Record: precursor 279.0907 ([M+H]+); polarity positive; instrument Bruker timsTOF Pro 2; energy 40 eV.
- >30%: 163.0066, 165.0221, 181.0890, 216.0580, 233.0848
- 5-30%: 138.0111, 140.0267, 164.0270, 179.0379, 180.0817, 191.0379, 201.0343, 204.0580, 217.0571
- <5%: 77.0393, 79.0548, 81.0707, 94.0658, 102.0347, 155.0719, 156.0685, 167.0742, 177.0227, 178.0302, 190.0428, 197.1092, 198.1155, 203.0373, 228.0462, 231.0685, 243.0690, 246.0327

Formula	C14H15ClN2O2
Name	1-(2-chloro-6-cyanophenyl)-4-methylpiperidine-4-carboxylic acid
Smiles	CC1(C(=O)O)CCN(c2c(Cl)cccc2C#N)CC1
